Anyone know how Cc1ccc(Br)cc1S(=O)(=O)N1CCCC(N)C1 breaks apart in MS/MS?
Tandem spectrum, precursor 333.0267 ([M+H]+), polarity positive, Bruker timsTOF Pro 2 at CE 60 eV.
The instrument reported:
89.0397 (39), 90.0474 (56), 168.9653 (100), 196.9717 (3)
